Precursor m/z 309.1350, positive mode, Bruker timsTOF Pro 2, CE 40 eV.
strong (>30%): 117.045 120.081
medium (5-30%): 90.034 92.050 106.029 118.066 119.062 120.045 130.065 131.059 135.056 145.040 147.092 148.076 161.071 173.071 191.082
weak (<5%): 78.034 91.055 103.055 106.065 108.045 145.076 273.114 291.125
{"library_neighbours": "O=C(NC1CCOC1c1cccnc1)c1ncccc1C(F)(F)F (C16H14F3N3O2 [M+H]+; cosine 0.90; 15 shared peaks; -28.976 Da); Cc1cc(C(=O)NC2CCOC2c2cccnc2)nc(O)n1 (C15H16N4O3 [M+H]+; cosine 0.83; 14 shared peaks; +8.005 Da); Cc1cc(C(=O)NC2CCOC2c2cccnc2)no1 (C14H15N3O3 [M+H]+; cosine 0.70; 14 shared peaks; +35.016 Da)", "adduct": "[M+H]+", "candidate_formulas": "C10H21F4N2O2P (+0.1 ppm), C14H25FO2S2 (-0.9 ppm), C8H18FN8O2P (+0.9 ppm), C17H16N4O2 (+1.3 ppm), C11H21ClN4O4 (+8.4 ppm); 35 CHNOPSFCl formulas within 10 ppm", "formula": "C17H16N4O2", "precursor_ion": "C17H17N4O2+", "smiles": "C1COC(c2cccnc2)C1NC(=O)c1ccc(C#N)c(C)n1"}
